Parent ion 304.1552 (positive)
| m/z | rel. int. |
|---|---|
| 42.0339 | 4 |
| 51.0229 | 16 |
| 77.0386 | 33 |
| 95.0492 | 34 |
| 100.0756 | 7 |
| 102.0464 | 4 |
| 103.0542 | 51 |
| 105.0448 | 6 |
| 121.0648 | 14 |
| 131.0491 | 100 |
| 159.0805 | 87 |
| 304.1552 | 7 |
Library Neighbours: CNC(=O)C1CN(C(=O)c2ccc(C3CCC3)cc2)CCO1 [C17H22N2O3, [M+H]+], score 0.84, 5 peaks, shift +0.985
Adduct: [M+H]+
Neutral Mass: 303.1471
Candidate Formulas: C8H23FN5O4P (+2.5 ppm), C17H21NO4 (+2.9 ppm), C15H26FNS2 (-3.8 ppm); 11 CHNOPSFCl formulas within 5 ppm
Formula: C17H21NO4
Fragments: 159.0805 C11H11O+; 131.0491 C9H7O+; 103.0542 C8H7+; 100.0756 C5H10NO+; 95.0492 C6H7O+; 77.0386 C6H5+; 51.0229 C4H3+; 42.0339 C2H4N+
Smiles: O=C(NC1(C(=O)O)CCOCC1)c1ccc(C2CCC2)cc1
Instrument: Orbitrap ID-X, MSn scans merged into one pseudo-MS2
Collision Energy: merged NCE 15/20/40/60
